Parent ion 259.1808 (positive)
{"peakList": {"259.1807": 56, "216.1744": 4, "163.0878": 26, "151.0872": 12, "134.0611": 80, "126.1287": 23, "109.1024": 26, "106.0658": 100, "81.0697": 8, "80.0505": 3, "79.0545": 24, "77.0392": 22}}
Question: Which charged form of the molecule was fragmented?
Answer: [M+H-H2O]+
Question: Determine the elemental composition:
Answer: C16H24N2O2
Question: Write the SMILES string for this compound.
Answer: CC1CCC(O)(CNC(=O)c2[nH]ccc2C2CC2)CC1
Question: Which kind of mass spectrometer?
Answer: Bruker timsTOF Pro 2
Question: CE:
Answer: stepped 20/40/60 eV
Question: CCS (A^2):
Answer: 166.0
